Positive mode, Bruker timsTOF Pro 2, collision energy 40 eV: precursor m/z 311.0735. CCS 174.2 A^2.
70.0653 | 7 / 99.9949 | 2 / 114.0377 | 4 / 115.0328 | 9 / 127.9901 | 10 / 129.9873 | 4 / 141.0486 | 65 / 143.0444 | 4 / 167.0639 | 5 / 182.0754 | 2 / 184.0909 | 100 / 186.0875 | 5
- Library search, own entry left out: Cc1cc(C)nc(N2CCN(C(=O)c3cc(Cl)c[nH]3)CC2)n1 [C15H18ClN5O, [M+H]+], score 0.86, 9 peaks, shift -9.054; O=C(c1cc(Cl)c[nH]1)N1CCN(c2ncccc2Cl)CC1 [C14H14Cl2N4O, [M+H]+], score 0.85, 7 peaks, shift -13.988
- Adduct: [M+H]+
- From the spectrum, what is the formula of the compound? C13H15ClN4OS
- Parent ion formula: C13H16ClN4OS+
- Functional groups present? amide, piperazine, thiazole, aryl chloride
- Annotation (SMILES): n1c(C)csc1N1CCN(C(=O)c2cc(Cl)c[nH]2)CC1
